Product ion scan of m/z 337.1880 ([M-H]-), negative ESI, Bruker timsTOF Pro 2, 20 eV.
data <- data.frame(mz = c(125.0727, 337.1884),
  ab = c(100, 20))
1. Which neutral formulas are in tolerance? C16H26N4O4 (-0.4 ppm), C18H33Cl2F (+2.8 ppm), C9H23F5N8 (-3.9 ppm), C14H31N2O5P (-5.3 ppm), C16H31FO4S (+7.6 ppm); 26 CHNOPSFCl formulas within 10 ppm
2. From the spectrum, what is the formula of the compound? C16H26N4O4
3. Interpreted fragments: 125.0727 C6H9N2O-
4. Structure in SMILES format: n1oc(C(C)(C)C)nc1CN1CCN(C2(C(=O)O)CCOC2)CC1
